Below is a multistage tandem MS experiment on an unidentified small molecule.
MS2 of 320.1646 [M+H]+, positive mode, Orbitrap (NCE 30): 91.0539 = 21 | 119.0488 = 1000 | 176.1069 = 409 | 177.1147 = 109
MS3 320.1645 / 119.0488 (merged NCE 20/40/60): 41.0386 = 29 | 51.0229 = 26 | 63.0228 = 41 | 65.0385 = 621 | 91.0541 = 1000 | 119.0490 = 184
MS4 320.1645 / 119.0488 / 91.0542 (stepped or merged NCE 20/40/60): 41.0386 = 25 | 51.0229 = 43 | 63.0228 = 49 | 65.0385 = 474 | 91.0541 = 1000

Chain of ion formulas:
C21H22NO2+, minus C13H15NO gives C8H7O+, minus CO gives C7H7+
{"formula": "C21H21NO2", "smiles": "CCCNC(=O)c1cccc(COc2ccc3ccccc3c2)c1"}
